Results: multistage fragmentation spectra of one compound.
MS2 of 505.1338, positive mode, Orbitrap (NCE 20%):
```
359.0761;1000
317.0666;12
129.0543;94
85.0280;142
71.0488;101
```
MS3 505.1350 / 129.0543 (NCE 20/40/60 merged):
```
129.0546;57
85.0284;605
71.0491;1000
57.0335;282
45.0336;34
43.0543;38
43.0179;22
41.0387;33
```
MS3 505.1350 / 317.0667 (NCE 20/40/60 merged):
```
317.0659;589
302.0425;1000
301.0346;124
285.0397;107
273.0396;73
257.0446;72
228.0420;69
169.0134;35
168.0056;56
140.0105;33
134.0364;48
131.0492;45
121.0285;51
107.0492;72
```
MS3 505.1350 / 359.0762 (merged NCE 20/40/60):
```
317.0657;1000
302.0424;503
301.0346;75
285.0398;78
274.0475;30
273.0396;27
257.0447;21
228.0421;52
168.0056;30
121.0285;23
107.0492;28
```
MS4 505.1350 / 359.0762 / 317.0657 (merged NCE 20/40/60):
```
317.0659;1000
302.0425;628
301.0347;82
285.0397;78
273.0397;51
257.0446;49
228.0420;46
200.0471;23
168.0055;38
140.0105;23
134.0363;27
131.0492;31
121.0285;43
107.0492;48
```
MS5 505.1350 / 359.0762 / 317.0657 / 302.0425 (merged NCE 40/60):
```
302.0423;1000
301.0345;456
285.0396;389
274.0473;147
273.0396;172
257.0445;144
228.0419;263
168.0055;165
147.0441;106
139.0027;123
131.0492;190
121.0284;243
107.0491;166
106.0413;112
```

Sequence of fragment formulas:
C24H25O12+, minus C18H16O9 gives C6H9O3+
C24H25O12+, minus C8H12O5 gives C16H13O7+
C24H25O12+, minus C6H10O4 gives C18H15O8+, minus C2H2O gives C16H13O7+, minus CH3 gives C15H10O7+
1. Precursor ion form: [M+H]+
2. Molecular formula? C24H24O12
3. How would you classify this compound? Phenylpropanoids and polyketides > Flavonoids > Flavonoid glycosides
4. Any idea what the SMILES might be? COc1cc(O)c2c(=O)c(OC3OC(C)C(O)C(O)C3O)c(-c3ccc(O)cc3)oc2c1OC(C)=O
